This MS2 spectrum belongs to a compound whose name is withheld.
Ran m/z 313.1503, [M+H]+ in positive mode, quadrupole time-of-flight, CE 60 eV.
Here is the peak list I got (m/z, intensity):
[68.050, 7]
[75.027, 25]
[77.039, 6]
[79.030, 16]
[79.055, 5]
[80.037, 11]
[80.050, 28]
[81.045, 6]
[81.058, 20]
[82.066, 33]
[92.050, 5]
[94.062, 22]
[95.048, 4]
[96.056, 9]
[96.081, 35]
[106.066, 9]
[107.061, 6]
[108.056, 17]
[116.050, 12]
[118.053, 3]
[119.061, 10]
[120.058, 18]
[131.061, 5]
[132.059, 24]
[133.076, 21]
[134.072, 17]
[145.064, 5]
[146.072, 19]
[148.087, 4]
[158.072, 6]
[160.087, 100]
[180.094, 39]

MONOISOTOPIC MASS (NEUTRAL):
312.1420
Annotated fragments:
180.094 C9H11FN3+; 160.087 C9H10N3+; 96.081 C6H10N+
If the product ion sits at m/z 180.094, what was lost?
C5H11NOS
Proposed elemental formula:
C14H21FN4OS
In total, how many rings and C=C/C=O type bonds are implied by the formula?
6
Q: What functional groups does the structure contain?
amide; aniline nitrogen; thioether; pyrrolidine; pyrimidine
Elucidated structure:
CSCCC(=O)N(C)CC1CC(F)CN1c1ccncn1
